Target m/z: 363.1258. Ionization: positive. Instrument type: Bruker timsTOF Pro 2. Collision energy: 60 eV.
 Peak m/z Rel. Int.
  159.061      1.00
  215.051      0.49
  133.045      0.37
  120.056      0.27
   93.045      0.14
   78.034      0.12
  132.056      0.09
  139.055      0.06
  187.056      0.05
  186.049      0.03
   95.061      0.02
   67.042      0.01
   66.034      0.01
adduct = [M+H]+
candidate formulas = C10H24FN4O5PS (-1.1 ppm), C20H15FN4O2 (+1.7 ppm), C14H20ClFN4O4 (+7.8 ppm), C10H19N8O5P (-8.5 ppm), C13H28FO4PS2 (+9.5 ppm); 111 CHNOPSFCl formulas within 10 ppm
formula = C20H15FN4O2
smiles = O=C(NCc1nnc2ccccn12)c1ccc(Oc2ccc(F)cc2)cc1
